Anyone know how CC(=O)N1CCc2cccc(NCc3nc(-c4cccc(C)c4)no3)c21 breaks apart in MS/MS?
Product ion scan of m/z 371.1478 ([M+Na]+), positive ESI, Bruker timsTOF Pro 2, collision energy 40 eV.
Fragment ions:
STRONG [> 30 %]: 147.0916
MEDIUM [5–30 %]: 120.0808,189.1035,211.0803,211.0866,329.1386
WEAK [≤ 5 %]: 172.0995,184.0783,371.1521
